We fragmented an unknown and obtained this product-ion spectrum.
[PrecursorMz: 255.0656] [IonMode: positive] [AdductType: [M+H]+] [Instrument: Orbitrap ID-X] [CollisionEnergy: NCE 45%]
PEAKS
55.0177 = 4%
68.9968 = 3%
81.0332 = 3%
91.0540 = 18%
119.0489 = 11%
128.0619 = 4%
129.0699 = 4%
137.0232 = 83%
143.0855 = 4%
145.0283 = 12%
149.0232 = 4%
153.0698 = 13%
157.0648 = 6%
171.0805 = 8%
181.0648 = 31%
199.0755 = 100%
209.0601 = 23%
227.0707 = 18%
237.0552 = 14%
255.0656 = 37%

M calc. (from [M+H]+): 255.0656 - 1.0073 = 254.0583 Da
14 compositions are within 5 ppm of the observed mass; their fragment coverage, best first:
C6H12FN4O4P +1.2 ppm, 100%
C15H10O4 +1.6 ppm, 100%
C7H12ClFN4O3 +0.5 ppm, 69%
C8H16ClN2O3P -1.5 ppm, 60%
C12H11FO5 -2.9 ppm, 60%
Tied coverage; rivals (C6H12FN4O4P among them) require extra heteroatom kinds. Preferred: C15H10O4, +1.6 ppm, RDBE 11.
Key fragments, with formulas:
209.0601 C14H9O2+, loss of CH2O2
199.0755 C13H11O2+, loss of C2O2
181.0648 C13H9O+, loss of C2H2O3
137.0232 C7H5O3+, loss of C8H6O
91.0540 C7H7+, loss of C8H4O4; benzyl/tropylium
Likely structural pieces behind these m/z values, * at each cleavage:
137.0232 *Oc1cc(O)ccc1C(*)=O
Taken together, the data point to Hispidol (C15H10O4; O=C1C(=Cc2ccc(O)cc2)Oc2cc(O)ccc21).
Biosynthetic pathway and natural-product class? Shikimates and Phenylpropanoids; Flavonoids
